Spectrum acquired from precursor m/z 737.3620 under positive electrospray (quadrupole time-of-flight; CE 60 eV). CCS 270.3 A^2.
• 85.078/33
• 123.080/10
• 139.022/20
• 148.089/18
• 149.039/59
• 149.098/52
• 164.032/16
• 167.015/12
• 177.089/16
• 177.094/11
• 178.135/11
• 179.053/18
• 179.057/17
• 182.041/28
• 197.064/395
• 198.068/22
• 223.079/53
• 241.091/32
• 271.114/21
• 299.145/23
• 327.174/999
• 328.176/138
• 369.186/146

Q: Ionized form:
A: [2M+H]+
Q: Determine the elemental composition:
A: C18H28N2O4S
Q: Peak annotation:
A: 223.079 C12H15O2S+; 197.064 C10H13O2S+; 149.098 C10H13O+; 85.078 C4H9N2+
Q: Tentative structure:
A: CCOc1ccc(C(C)(C)C)cc1S(=O)(=O)N1CCN(C(C)=O)CC1
